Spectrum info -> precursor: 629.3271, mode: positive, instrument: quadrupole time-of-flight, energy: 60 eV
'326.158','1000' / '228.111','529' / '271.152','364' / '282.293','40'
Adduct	[2M+Na]+
Formula	C15H21N5O2
Precursor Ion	C30H42N10NaO4+
Fragments	326.158 C15H21N5NaO2+; 228.111 C11H15N3NaO+
Groups	amide; pyrazole
Smiles	Cc1[nH]nc(C(=O)NC2CCCC2Oc2cnn(C)c2)c1C
Name	4,5-dimethyl-N-[(1S,2R)-2-[(1-methyl-1H-pyrazol-4-yl)oxy]cyclopentyl]-1H-pyrazole-3-carboxamide
